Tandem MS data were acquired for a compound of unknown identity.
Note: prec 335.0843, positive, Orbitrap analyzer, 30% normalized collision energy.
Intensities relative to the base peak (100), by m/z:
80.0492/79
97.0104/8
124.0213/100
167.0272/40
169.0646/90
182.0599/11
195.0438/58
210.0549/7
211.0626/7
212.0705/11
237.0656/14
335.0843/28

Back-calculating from [M+H]+, 335.0843 - 1.0073 yields a neutral mass of 334.0770 Da.
Only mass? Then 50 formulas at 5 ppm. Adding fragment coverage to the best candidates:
C9H12F2N8O2S -0.5 ppm, 100%
C19H14N2O2S -1.7 ppm, 100%
C10H16FN6O2PS -2.1 ppm, 100%
C11H16ClFN6OS -2.6 ppm, 100%
C12H11FN8OS +2.9 ppm, 77%
Rather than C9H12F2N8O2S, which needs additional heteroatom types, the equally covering C19H14N2O2S is selected (-1.7 ppm, RDBE 14).
Assign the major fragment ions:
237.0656 C14H9N2O2+, loss of C5H6S
212.0705 C13H10NO2+, loss of C6H5NS
195.0438 C13H7O2+, loss of C6H8N2S
182.0599 C12H8NO+, loss of C7H7NOS
169.0646 C12H9O+, loss of C7H6N2OS
167.0272 C7H7N2OS+, loss of C12H8O
124.0213 C6H6NS+, loss of C13H9NO2
Substructure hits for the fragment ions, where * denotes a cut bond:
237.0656 *C=NNC(=O)c1cc2c(ccc3ccccc32)o1
212.0705 *NC(=O)c1cc2c(ccc3ccccc32)o1
195.0438 *C(=O)c1cc2c(ccc3ccccc32)o1
169.0646 *c1cc2c(ccc3ccccc32)o1
Annotation: Cc1ccsc1C=NNC(=O)c1cc2c(ccc3ccccc32)o1, C19H14N2O2S
